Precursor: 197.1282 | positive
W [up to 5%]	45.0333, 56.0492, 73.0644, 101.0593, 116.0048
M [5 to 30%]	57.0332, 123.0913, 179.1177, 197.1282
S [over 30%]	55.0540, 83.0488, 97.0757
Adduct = [M+H]+
Formula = C10H16N2O2
Fragments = 179.1177 C10H15N2O+; 123.0913 C7H11N2+; 97.0757 C5H9N2+; 83.0488 C5H7O+; 73.0644 C4H9O+; 57.0332 C3H5O+; 55.0540 C4H7+
Smiles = Cc1cc(C)n(C(C)C(C)C(=O)O)n1
Instrument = Orbitrap ID-X
Collision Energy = 30% (normalized)
